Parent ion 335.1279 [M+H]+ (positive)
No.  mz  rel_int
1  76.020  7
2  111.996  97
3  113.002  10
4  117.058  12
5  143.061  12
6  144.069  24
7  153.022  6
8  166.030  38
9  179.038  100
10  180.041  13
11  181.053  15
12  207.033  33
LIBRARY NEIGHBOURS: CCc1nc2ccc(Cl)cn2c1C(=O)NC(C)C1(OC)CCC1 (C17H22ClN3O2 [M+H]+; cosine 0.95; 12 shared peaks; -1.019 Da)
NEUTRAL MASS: 334.1197
CANDIDATE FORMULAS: C16H19ClN4O2 (+2.9 ppm), C11H24FO8P (+4.0 ppm), C8H24Cl2N8S (-4.6 ppm), C10H20F2N2O8 (+5.5 ppm), C11H21F3N2O4S (+9.6 ppm); 77 CHNOPSFCl formulas within 10 ppm
FORMULA: C16H19ClN4O2
SMILES: C1CCC(CNC(=O)c2c(CC)nc3ccc(Cl)cn23)NC1=O
INSTRUMENT: Bruker timsTOF Pro 2
COLLISION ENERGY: 60 eV
CCS: 177.0
